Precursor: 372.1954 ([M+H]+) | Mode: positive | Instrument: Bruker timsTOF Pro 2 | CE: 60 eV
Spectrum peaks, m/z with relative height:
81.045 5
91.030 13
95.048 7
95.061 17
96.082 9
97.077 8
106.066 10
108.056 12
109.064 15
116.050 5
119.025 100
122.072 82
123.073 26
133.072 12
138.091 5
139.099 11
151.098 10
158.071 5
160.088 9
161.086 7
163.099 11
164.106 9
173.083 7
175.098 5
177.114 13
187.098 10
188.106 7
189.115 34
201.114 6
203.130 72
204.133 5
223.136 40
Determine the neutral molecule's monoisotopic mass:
371.1870
Formula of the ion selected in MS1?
C18H23FN7O+
Formula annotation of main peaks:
223.136 C11H16FN4+; 151.098 C7H11N4+; 119.025 C6H3N2O+
Ion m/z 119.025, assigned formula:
C6H3N2O+
Mass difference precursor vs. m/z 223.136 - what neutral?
C7H7N3O
Molecular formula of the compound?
C18H22FN7O
From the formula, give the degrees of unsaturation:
11
Which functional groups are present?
amide, nitrile, pyrrolidine, pyrimidine
Give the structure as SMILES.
CN(CC1CC(F)CN1c1ccnc(N(C)C)n1)C(=O)c1c[nH]c(C#N)c1
